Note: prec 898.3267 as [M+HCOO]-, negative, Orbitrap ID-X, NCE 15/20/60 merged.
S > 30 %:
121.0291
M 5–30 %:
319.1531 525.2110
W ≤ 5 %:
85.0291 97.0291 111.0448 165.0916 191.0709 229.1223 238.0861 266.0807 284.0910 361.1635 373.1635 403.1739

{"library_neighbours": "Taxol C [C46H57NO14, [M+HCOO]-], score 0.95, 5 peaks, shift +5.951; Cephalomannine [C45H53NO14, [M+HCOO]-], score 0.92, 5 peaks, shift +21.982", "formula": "C47H51NO14", "fragments": "525.2110 C29H33O9-; 319.1531 C18H23O5-; 121.0291 C7H5O2-"}
